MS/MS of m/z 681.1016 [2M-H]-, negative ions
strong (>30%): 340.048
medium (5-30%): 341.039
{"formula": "C12H14F3NO5S", "precursor_ion": "C24H27F6N2O10S2-", "instrument": "Bruker timsTOF Pro 2", "collision_energy": "20 eV", "ccs": "223.6"}
